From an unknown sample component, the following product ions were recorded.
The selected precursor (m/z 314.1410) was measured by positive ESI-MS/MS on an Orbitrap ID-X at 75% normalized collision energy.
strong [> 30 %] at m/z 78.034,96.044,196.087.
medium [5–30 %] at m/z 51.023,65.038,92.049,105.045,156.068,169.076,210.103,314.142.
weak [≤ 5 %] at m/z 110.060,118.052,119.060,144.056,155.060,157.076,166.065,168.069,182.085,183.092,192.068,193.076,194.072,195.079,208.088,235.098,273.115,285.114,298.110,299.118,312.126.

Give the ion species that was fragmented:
[M+H]+
Top-ranked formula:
C19H15N5
What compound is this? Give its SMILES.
c1ccc(-c2nc3c(c(-n4ccc5cnccc54)n2)CCC3)nc1
